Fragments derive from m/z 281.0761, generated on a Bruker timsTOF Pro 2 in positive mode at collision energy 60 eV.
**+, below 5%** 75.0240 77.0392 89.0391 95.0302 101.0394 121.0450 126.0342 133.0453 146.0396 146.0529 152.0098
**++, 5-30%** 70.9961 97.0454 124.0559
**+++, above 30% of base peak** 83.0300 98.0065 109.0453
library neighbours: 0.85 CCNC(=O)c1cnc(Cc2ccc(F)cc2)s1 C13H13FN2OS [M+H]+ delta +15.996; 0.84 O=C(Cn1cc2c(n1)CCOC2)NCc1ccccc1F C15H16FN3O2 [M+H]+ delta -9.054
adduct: [M+H]+
candidate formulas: C13H13FN2O2S (+2.3 ppm), C8H8F4N6O (-2.7 ppm), C11H18FO3PS (-3.6 ppm), C10H17FN2O2S2 (-9.7 ppm); 43 CHNOPSFCl formulas within 10 ppm
formula: C13H13FN2O2S
fragments: 124.0559 C7H7FN+; 109.0453 C7H6F+; 97.0454 C6H6F+
diagnostic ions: 109.0453 = fluorobenzyl
rdbe: 8
groups: amide; methoxy; benzene ring; thiazole; aryl fluoride
smiles: COCc1ncc(C(=O)NCc2ccc(F)cc2)s1
